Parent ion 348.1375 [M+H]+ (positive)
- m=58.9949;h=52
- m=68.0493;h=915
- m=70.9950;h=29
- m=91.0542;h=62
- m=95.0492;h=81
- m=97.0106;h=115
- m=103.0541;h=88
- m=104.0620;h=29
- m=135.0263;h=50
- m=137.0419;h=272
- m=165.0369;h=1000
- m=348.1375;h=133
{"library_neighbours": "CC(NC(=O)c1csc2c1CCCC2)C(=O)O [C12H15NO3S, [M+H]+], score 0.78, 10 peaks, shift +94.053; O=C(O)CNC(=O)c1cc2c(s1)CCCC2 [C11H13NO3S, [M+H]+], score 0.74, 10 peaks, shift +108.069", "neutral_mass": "347.1304", "formula": "C17H21N3O3S", "precursor_ion": "C17H22N3O3S+", "smiles": "n1nc(C2CC(O)CN2C(=O)c2csc3c2CCCC3)oc1CC", "instrument": "Orbitrap ID-X, MSn scans merged into one pseudo-MS2", "collision_energy": "stepped or merged NCE 15/20/40/60"}
